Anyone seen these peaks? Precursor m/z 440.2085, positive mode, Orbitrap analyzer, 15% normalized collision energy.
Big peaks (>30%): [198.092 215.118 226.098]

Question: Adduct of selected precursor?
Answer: [M+H]+
Question: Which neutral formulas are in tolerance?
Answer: C14H32ClF2N5O6 (+0.7 ppm), C26H25N5O2 (+0.9 ppm), C18H29N7O4S (+2.4 ppm), C16H32F3NO9 (-3.9 ppm), C19H35Cl2F4NO (-4.5 ppm); 64 CHNOPSFCl formulas within 5 ppm
Question: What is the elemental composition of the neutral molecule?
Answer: C26H25N5O2
Question: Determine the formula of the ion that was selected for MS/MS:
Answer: C26H26N5O2+
Question: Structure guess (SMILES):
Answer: O=C(Nc1cc(C2CC2)nn1-c1ccccc1)NC(Cn1ccccc1=O)c1ccccc1
Question: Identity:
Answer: 3-(3-cyclopropyl-1-phenyl-1H-pyrazol-5-yl)-1-[2-(2-oxo-1,2-dihydropyridin-1-yl)-1-phenylethyl]urea
